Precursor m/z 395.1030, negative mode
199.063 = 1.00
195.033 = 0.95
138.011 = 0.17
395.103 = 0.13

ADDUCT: [M-H]-
NEUTRAL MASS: 396.1102
CANDIDATE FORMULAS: C19H17ClN6O2 (+0.3 ppm), C17H16ClF3N6 (+6.5 ppm), C15H23Cl2FN4O3 (-7.2 ppm), C14H23Cl2FN6S (+9.3 ppm), C15H20F4N4S2 (+9.4 ppm); 187 CHNOPSFCl formulas within 10 ppm
FORMULA: C19H17ClN6O2
SMILES: CNC(=O)c1ccc(NCc2nnc3n(C)c(=O)c4ccccc4n23)cc1Cl
INSTRUMENT: Bruker timsTOF Pro 2
COLLISION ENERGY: 20 eV
CCS: 195.9
